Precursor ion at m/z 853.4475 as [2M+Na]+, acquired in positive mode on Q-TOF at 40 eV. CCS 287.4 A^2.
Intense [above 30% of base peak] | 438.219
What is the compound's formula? C23H33N3O2S. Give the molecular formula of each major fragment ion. 438.219 C23H33N3NaO2S+.
